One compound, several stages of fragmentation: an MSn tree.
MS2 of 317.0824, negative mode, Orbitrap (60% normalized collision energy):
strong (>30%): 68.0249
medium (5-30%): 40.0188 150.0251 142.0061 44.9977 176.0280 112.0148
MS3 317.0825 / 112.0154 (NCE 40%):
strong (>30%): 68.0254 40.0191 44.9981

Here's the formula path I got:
C13H13N6O2S-, minus C10H11N3S gives C3H2N3O2-
Question: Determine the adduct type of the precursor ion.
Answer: [M-H]-
Question: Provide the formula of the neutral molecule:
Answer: C13H14N6O2S
Question: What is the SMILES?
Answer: CCc1cc2c(NCCn3cc(C(=O)O)nn3)ncnc2s1
